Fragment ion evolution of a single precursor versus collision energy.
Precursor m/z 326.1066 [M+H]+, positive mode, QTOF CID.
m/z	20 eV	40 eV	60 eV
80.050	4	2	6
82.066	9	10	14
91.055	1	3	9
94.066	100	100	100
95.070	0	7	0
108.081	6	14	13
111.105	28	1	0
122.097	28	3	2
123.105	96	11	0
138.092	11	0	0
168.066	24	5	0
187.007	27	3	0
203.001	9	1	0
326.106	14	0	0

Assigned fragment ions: 187.007 C7H7O4S+, 123.105 C8H13N+, 122.097 C8H12N+, 111.105 C7H13N+, 108.081 C7H10N+, 94.066 C6H8N+
So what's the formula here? C15H19NO5S
Inferred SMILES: COC(=O)c1cc(S(=O)(=O)NC2C3C4CCC(C4)C23)c(C)o1
So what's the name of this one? methyl 5-methyl-4-({tricyclo[3.2.1.0,2,4]octan-3-yl}sulfamoyl)furan-2-carboxylate
